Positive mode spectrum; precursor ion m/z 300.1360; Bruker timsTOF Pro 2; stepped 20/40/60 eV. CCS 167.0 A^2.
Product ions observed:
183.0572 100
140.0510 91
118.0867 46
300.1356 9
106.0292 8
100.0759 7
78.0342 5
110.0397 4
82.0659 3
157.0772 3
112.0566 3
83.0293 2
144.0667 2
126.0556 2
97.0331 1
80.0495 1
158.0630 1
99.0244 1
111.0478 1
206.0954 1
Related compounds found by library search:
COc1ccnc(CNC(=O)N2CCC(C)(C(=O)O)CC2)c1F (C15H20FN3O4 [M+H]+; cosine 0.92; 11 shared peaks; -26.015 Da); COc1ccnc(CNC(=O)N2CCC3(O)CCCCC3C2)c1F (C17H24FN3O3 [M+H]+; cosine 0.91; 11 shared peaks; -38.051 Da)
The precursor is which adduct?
[M+H]+
What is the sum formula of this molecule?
C13H18FN3O4
Annotated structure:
COc1ccnc(CNC(=O)N2CC(O)CC2CO)c1F
